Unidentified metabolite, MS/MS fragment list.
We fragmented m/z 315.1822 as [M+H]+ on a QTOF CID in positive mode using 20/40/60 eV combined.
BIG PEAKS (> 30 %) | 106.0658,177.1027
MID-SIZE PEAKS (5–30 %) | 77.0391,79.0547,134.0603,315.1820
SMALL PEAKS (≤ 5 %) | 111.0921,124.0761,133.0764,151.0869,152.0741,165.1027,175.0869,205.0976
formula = C17H22N4O2
name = N-[1-(3-cyclopentyl-1,2,4-oxadiazol-5-yl)ethyl]-4-ethylpyridine-2-carboxamide
smiles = N(C(=O)c1cc(CC)ccn1)C(C)c1nc(C2CCCC2)no1
